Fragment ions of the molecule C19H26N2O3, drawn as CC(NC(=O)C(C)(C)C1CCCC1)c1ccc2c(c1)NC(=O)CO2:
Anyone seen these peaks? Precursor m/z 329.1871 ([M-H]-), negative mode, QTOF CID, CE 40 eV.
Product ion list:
moz = 118.067 | abundance = 0.04 | label = C8H8N- / moz = 144.045 | abundance = 0.17 | label = C9H6NO- / moz = 146.061 | abundance = 0.51 | label = C9H8NO- / moz = 154.125 | abundance = 0.28 | label = C9H16NO- / moz = 174.056 | abundance = 1.00 | label = C10H8NO2- / moz = 329.187 | abundance = 0.15 | label = C19H25N2O3-
Collision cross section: 189.9
